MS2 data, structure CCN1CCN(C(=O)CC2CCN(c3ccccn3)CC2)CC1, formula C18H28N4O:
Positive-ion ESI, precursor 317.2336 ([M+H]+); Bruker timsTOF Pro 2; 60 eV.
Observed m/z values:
159.0924;100, 78.0339;27, 107.0608;24, 115.1235;19, 131.0608;15, 94.0525;13, 72.0806;10, 113.1080;8, 119.0615;7, 144.0692;7, 157.0763;7, 121.0763;7
CCS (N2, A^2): 177.5
